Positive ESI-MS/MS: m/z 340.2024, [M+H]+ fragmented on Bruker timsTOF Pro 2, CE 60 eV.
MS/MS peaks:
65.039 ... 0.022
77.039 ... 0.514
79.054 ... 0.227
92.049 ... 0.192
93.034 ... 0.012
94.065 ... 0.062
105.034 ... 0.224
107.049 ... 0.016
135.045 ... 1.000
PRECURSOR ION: C20H26N3O2+
FRAGMENTS: 135.045 C8H7O2+; 105.034 C7H5O+; 92.049 C6H6N+; 79.054 C6H7+; 77.039 C6H5+
DIAGNOSTIC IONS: 77.039 = phenyl
FORMULA: C20H25N3O2
SMILES: CN(Cc1cccnc1)CC1CCN(Cc2cccc3c2OCO3)C1
